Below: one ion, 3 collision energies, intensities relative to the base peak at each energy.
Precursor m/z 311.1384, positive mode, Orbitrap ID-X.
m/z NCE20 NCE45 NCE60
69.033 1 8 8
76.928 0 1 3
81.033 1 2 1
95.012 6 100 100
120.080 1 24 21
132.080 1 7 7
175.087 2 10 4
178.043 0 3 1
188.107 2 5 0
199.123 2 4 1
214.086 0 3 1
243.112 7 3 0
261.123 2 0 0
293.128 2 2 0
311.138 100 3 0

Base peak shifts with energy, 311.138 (C18H19N2O3+) first, then 95.012 (C5H3O2+) at the top of the ramp.
ADDUCT: [M+H]+
FORMULA: C18H18N2O3
SMILES: O=C(Nc1ccc2c(c1)CN(C(=O)c1ccco1)CC2)C1CC1
